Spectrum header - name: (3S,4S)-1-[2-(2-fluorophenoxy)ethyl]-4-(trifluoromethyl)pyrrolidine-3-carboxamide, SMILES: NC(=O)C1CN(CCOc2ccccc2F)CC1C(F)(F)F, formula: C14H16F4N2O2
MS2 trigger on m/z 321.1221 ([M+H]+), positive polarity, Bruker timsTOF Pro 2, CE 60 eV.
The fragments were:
major (30-100%) | 164.069 [C7H9F3N+], 138.053 [C5H7F3N+], 109.045 [C7H6F+], 109.027 [C4H4F3+], 98.041, 96.081, 91.055, 89.020 [C4H3F2+]
moderate (5-30%) | 137.021 [C5H4F3O+], 124.056 [C7H7FN+], 95.030, 94.066
